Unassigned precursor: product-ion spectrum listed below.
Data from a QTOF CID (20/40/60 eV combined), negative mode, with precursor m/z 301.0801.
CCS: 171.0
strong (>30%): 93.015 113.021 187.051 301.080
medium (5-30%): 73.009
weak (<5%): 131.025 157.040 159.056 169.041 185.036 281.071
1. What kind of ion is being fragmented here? [M-H]-
2. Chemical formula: C16H12F2N2O2
3. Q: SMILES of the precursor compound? O=C1CCc2cc(NC(=O)c3ccc(F)cc3F)ccc2N1
4. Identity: 2,4-difluoro-N-(2-oxo-1,2,3,4-tetrahydroquinolin-6-yl)benzamide
